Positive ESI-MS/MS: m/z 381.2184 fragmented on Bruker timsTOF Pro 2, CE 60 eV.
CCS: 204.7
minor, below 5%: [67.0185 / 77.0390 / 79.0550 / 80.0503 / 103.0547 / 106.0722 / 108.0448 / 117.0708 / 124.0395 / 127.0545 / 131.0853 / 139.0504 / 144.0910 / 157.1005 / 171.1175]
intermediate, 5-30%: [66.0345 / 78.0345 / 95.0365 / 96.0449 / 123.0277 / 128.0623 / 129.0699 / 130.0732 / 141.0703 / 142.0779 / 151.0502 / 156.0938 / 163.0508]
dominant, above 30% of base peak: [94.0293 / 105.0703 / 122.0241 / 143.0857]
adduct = [M+H]+
formula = C23H28N2O3
fragments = 122.0241 C6H4NO2+; 105.0703 C8H9+; 94.0293 C5H4NO+
groups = amide, alcohol, benzene ring, pyridine, piperidine
smiles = c1cc(C(=O)N2CCC(O)(Cc3ccc(C)cc3)CC2)cc(OC2CCC2)n1
